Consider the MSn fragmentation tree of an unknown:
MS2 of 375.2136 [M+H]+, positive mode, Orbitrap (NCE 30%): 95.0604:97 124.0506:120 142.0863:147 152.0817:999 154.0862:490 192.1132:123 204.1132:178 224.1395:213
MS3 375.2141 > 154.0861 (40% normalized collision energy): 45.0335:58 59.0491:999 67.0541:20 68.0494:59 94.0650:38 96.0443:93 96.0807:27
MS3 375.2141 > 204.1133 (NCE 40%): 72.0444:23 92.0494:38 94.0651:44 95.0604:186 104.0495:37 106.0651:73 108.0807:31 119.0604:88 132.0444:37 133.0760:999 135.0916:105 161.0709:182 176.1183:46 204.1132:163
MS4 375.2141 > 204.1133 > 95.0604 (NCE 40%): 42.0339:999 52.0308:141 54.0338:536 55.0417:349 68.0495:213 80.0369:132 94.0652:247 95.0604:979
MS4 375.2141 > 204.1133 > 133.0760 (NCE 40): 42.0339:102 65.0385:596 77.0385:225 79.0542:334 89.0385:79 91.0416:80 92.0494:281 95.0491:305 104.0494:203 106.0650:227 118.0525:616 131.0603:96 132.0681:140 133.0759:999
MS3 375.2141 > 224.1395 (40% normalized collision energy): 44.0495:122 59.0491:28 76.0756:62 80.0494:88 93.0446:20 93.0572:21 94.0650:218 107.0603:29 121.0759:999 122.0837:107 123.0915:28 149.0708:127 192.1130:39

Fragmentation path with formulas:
C18H27N6O3+ -(C10H15N5O)-> C8H12NO2+
C18H27N6O3+ -(C7H13N3O2)-> C11H14N3O+ -(C6H7NO)-> C5H7N2+
C18H27N6O3+ -(C7H13N3O2)-> C11H14N3O+ -(C3H5NO)-> C8H9N2+
C18H27N6O3+ -(C7H9N3O)-> C11H18N3O2+
formula	C18H26N6O3
smiles	CCOc1cc(NCC2CC(=O)N(CCOC)C2c2cnn(C)c2)ncn1
